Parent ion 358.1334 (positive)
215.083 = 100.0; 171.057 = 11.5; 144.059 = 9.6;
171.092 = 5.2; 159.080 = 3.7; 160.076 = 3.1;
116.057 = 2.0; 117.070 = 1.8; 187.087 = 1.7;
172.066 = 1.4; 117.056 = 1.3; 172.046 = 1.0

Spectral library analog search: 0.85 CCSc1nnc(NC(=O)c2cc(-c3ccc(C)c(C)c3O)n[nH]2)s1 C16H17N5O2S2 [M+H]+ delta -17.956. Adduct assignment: [M+H]+. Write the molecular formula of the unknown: C17H19N5O2S. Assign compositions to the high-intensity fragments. 215.083 C12H11N2O2+, 171.092 C11H11N2+, 144.059 C5H10N3S+. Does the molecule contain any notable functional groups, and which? amide, phenol, benzene ring, pyrazole. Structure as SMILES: Cc1ccc(-c2cc(C(=O)Nc3nnc(C(C)C)s3)[nH]n2)c(O)c1C. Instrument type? Bruker timsTOF Pro 2. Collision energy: 40 eV. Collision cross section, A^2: 189.9.
